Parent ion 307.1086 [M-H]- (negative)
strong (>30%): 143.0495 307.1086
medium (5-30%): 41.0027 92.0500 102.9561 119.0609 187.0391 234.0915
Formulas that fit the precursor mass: C8H14F2N8O3 (+0.6 ppm), C18H16N2O3 (-0.7 ppm), C14H20F3O2P (+1.9 ppm); 22 CHNOPSFCl formulas within 5 ppm. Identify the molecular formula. C18H16N2O3. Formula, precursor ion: C18H15N2O3-. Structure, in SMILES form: O=C(O)c1cccc(-c2ccc(CNCc3cccnc3)o2)c1. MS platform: Orbitrap ID-X. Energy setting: NCE 20/30/60 merged.
